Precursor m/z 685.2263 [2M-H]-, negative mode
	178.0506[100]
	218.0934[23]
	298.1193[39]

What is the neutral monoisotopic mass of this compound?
343.1168
What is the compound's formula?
C17H17N3O5
Identify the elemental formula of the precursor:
C34H33N6O10-
Candidate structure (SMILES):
O=C(O)c1ccc(CNC(=O)C2CC(=O)N(Cc3ccccn3)C2)o1
Instrument:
Bruker timsTOF Pro 2
Energy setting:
60 eV
CCS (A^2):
250.0
